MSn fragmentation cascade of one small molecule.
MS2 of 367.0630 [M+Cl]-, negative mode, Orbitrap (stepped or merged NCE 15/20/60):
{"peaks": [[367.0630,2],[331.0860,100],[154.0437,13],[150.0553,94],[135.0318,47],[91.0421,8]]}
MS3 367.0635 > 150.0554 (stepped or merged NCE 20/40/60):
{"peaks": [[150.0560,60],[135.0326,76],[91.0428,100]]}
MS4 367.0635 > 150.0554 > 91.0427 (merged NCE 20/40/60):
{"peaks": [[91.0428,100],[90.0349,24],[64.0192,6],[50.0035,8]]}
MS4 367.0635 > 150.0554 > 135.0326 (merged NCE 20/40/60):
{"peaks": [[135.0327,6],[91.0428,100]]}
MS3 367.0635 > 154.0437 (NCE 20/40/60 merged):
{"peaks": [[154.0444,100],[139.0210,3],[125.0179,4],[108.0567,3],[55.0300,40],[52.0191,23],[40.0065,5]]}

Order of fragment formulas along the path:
C15H16ClN4O3S- -(C7H8ClN3OS)-> C8H8NO2- -(C2H3O2)-> C6H5N-
C15H16ClN4O3S- -(C7H8ClN3OS)-> C8H8NO2- -(CH3)-> C7H5NO2-
C15H16ClN4O3S- -(C9H8ClNO3)-> C6H8N3S-
Empirical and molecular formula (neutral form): C15H16N4O3S. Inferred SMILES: COC(=O)c1ccc(NC(=O)Nc2c3c(nn2C)CSC3)cc1.
